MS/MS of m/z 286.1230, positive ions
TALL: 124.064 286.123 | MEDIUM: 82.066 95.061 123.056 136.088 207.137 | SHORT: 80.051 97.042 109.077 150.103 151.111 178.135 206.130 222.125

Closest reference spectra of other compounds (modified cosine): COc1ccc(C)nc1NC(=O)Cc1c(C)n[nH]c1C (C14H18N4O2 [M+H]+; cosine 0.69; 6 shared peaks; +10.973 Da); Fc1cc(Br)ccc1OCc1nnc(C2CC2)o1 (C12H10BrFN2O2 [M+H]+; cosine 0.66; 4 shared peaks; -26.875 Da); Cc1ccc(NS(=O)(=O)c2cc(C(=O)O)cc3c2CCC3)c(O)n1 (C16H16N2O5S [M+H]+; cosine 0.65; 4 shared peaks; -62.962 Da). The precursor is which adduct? [M+H]+. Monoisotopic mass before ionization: 285.1147. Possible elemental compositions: C20H15NO (+1.3 ppm), C10H24NO4PS (-2.3 ppm), C12H19N3O3S (+3.5 ppm), C12H19F4NS (-6.0 ppm); 30 CHNOPSFCl formulas within 10 ppm. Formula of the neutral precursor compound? C12H19N3O3S. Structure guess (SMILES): C(=O)(Nc1cnc(C(C)(C)C)nc1)C(C)S(C)(=O)=O. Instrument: Bruker timsTOF Pro 2. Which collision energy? stepped 20/40/60 eV. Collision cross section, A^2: 169.8.
